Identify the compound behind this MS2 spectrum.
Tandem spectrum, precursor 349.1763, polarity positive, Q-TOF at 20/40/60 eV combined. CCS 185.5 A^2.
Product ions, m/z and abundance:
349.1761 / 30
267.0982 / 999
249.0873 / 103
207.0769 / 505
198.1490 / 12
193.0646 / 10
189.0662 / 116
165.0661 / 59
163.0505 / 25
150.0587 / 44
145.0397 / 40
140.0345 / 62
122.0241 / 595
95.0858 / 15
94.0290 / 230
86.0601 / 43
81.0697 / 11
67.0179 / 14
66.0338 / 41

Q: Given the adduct [M+H]+, what is the neutral mass? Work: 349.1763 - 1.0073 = 348.1690 Da.
Candidate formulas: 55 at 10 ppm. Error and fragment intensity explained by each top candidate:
C11H24N8O3S -0.5 ppm, 94%
C18H24N2O5 +1.4 ppm, 98%
C16H26F2N2O2S +2.1 ppm, 93%
C19H20N6O -2.4 ppm, 96%
For C18H24N2O5, m/z 140.0345 corresponds to C6H6NO3+; C19H20N6O offers no such fragment.
Record: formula C18H24N2O5; mass accuracy +1.4 ppm; RDBE 8; chosen by fragment support.
Key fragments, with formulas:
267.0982 C12H15N2O5+, loss of C6H10
249.0873 C12H13N2O4+, loss of C6H12O
207.0769 C10H11N2O3+, loss of C8H14O2
189.0662 C10H9N2O2+, loss of C8H16O3
140.0345 C6H6NO3+, loss of C12H19NO2
122.0241 C6H4NO2+, loss of C12H21NO3
94.0290 C5H4NO+, loss of C13H21NO4
The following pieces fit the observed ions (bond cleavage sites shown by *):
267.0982 *Oc1cc(C(=O)N2CCOCC2CC(=O)O)ccn1
249.0873 *c1cc(C(=O)N2CCOCC2CC(=O)O)ccn1
207.0769 *Oc1cc(C(=O)N2CCOCC2*)ccn1
189.0662 *c1cc(C(=O)N2CCOCC2*)ccn1
The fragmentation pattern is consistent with O=C(O)CC1COCCN1C(=O)c1ccnc(OC2CCCCC2)c1, formula C18H24N2O5.
